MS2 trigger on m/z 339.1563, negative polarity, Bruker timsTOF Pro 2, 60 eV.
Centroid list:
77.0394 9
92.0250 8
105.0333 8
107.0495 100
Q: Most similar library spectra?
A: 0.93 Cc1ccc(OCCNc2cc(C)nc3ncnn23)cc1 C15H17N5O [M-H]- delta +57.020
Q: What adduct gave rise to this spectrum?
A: [M+HCOO]-
Q: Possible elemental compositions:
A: C15H22N2O4 (+0.5 ppm), C8H19F5N6 (-3.5 ppm), C13H27O5P (-5.1 ppm), C15H22F4O (-8.8 ppm); 21 CHNOPSFCl formulas within 10 ppm
Q: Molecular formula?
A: C15H22N2O4
Q: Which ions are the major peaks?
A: 107.0495 C7H7O-, 105.0333 C7H5O-, 92.0250 C6H4O-, 77.0394 C6H5-
Q: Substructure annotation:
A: alcohol; urea; benzene ring; morpholine
Q: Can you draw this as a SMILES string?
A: Cc1ccc(OCCNC(=O)N2CCOC(CO)C2)cc1
Q: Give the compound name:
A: 2-(hydroxymethyl)-N-[2-(4-methylphenoxy)ethyl]morpholine-4-carboxamide
